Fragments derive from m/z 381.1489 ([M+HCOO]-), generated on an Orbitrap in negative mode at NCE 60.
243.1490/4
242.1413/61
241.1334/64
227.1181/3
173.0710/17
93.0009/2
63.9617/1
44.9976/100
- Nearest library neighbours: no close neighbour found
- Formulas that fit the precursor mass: C17H24N2O3S (-0.2 ppm), C20H20F4 (+1.7 ppm), C10H18F6N6 (+2.9 ppm), C12H24F4N2O2S (+3.7 ppm); 23 CHNOPSFCl formulas within 5 ppm
- Formula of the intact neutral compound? C17H24N2O3S
- Composition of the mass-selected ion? C18H25N2O5S-
- Assign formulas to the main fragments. 241.1334 C15H17N2O-
- List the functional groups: amide, aniline nitrogen, sulfonamide, benzene ring
- Which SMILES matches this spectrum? CCS(=O)(=O)N1CCCc2ccc(NC(=O)C3CCCC3)cc21
